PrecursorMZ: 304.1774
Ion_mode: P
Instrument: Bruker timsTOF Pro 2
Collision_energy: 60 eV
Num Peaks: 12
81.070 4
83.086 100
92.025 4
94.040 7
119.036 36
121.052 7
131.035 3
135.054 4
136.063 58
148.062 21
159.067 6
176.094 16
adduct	[M+H]+
formula	C15H21N5O2
groups	ester, aniline nitrogen, imidazole, pyrimidine
smiles	Nc1ncnc2c1ncn2CCCOC(=O)C1CCCCC1
